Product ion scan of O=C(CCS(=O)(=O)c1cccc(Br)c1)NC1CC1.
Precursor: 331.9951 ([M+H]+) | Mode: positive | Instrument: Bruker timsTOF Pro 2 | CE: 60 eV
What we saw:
202.917:35 C6H4BrOS+|174.922:84 C5H4BrS+|158.945:10|154.950:81 C6H4Br+|130.950:20|96.004:100 C5H4S+|94.996:19 C5H3S+|76.032:5 C6H4+|75.025:4
